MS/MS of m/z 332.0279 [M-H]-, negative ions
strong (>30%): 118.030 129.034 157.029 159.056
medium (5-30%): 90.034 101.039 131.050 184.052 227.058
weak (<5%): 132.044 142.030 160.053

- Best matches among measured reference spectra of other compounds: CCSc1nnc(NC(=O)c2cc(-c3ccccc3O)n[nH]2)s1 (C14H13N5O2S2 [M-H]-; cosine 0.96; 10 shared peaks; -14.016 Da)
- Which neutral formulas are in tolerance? C13H11N5O2S2 (-0.7 ppm), C21H7N3S (-2.7 ppm), C10H12FN5O3S2 (-4.2 ppm), C11H11NO11 (+5.9 ppm), C13H8FN5O3S (+6.0 ppm); 93 CHNOPSFCl formulas within 10 ppm
- Elemental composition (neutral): C13H11N5O2S2
- Which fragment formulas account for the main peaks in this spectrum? 184.052 C10H6N3O-, 159.056 C9H7N2O-, 142.030 C9H4NO-
- Candidate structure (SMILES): CSc1nnc(NC(=O)c2cc(-c3ccccc3O)n[nH]2)s1
- Exam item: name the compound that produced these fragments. 3-(2-hydroxyphenyl)-N-[5-(methylsulfanyl)-1,3,4-thiadiazol-2-yl]-1H-pyrazole-5-carboxamide
- MS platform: Bruker timsTOF Pro 2
- Collision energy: 60 eV
- Collision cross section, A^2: 174.3
